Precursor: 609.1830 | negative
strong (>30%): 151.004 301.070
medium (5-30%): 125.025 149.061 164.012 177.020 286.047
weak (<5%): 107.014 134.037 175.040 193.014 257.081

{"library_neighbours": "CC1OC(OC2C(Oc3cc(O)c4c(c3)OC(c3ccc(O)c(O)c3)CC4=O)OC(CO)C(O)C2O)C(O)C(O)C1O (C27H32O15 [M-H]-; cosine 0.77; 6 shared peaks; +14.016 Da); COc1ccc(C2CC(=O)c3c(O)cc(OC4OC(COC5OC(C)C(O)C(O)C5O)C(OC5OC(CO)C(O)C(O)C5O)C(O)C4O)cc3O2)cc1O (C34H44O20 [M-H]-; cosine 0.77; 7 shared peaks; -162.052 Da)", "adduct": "[M-H]-", "candidate_formulas": "C28H34O15 (+0.8 ppm), C21H40ClFN4O9S2 (-1.1 ppm), C31H32F6N2S2 (-1.4 ppm); 450 CHNOPSFCl formulas within 5 ppm", "formula": "C28H34O15", "precursor_ion": "C28H33O15-", "fragments": "301.070 C16H13O6-, 286.047 C15H10O6-, 177.020 C9H5O4-, 164.012 C8H4O4-, 151.004 C7H3O4-, 149.061 C9H9O2-, 125.025 C6H5O3-, 107.014 C6H3O2-", "class": "Flavonoids / Flavonoid glycosides", "smiles": "COc1cc(C2CC(=O)c3c(O)cc(OC4OC(CO)C(O)C(O)C4OC4OC(C)C(O)C(O)C4O)cc3O2)ccc1O", "instrument": "Orbitrap ID-X", "collision_energy": "NCE 45%"}
